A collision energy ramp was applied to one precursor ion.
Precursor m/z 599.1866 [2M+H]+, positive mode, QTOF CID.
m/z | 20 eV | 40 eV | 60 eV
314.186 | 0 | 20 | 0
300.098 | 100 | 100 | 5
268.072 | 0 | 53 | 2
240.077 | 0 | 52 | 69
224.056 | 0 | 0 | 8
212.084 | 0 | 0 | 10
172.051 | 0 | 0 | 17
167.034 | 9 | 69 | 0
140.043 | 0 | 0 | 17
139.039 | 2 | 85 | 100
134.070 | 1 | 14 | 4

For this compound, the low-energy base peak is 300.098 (C15H14N3O4+) and the high-energy base peak is 139.039 (C7H7O3+).
Question: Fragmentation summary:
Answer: 300.098 C15H14N3O4+, 268.072 C14H10N3O3+, 240.077 C13H10N3O2+, 167.034 C8H7O4+, 139.039 C7H7O3+, 134.070 C7H8N3+
Question: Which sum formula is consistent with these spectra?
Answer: C15H13N3O4
Question: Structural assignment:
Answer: COC(=O)Cc1occc1C(=O)Nc1ccc2[nH]ncc2c1
